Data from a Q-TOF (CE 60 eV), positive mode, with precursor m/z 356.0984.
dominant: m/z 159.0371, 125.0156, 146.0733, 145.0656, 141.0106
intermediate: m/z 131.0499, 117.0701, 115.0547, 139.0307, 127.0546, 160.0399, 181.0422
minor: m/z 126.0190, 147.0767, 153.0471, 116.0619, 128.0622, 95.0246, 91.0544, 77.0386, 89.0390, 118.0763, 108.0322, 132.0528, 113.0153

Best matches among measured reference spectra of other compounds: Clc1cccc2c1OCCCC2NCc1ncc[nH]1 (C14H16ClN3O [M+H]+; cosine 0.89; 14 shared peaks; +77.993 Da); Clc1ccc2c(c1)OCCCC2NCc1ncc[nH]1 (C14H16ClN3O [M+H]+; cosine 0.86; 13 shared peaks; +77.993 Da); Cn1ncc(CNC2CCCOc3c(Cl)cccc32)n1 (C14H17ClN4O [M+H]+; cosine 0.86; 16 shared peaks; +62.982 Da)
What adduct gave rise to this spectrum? [M+H]+
Monoisotopic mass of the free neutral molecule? 355.0899
Anyone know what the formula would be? C16H16ClF2N3O2
PRECURSOR_FORMULA: C16H17ClF2N3O2+
Motif-indicating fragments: 91.0544 = benzyl/tropylium; 77.0386 = phenyl
Proposed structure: O=C(NC1CCCOc2cc(Cl)ccc21)c1ccn(CC(F)F)n1
